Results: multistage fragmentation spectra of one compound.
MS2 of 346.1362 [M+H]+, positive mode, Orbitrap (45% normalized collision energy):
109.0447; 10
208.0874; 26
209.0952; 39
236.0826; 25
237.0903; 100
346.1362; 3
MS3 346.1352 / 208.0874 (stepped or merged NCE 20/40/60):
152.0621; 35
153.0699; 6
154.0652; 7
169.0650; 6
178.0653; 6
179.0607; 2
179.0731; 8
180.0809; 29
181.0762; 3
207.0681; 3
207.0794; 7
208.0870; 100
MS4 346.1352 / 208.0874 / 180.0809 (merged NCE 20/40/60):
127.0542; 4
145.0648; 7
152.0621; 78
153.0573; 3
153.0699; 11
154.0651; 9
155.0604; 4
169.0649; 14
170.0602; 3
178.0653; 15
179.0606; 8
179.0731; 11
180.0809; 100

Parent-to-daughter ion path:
C21H17FN3O+, minus C8H7FO gives C13H10N3+, minus N2 gives C13H10N+
{"formula": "C21H16FN3O", "smiles": "Fc1ccc(COc2cccc(-c3[nH]ncc3-c3ccncc3)c2)cc1", "name": "LolCDE-IN-1"}
